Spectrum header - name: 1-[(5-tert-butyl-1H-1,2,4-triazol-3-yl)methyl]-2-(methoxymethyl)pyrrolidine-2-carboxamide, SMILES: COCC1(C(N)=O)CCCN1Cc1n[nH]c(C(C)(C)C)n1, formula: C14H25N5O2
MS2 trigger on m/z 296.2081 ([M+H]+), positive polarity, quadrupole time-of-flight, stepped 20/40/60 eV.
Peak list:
251.187 (100), 296.209 (39), 98.061 (36), 219.161 (23), 113.084 (17), 138.104 (15), 114.092 (14), 264.183 (13), 178.135 (11), 84.081 (6), 247.156 (5), 82.065 (5), 70.066 (3), 94.065 (3), 122.071 (2)
CCS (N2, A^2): 169.6
